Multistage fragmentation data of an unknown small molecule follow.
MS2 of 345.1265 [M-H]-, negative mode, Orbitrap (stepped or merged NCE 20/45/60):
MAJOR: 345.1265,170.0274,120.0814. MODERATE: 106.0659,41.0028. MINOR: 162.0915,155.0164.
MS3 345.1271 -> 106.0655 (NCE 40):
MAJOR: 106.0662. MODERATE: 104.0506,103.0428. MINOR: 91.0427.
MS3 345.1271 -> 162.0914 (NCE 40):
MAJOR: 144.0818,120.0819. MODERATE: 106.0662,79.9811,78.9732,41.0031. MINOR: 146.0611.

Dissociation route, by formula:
C18H21N2O3S- -(C11H13NO3S)-> C7H8N-
C18H21N2O3S- -(C8H9NO2S)-> C10H12NO-
Question: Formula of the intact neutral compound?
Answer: C18H22N2O3S
Question: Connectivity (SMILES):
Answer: Cc1ccc(S(=O)(=O)NCCC(=O)Nc2c(C)cccc2C)cc1
